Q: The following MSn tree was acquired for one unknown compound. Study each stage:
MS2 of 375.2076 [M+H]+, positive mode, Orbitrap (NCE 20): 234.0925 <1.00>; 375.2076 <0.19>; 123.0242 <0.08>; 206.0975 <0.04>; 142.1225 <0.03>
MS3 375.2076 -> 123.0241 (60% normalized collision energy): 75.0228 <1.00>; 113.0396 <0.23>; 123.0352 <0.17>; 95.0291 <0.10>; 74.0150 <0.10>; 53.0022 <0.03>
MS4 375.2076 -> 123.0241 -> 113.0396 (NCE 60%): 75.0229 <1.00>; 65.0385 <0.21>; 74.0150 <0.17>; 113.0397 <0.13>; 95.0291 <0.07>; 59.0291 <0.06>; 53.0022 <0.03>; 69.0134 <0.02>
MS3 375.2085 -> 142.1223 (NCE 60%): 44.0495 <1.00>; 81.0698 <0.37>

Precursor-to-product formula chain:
C21H28FN2O3+ -(C14H24N2O2)-> C7H4FO+
C21H28FN2O3+ -(C13H12FNO2)-> C8H16NO+
Question: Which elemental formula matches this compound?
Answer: C21H27FN2O3
Question: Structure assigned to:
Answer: 4-[1-(4-fluorobenzoyl)piperidine-3-carbonyl]-octahydro-2H-1,4-benzoxazine
Question: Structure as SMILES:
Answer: O=C(c1ccc(F)cc1)N1CCCC(C(=O)N2CCOC3CCCCC32)C1
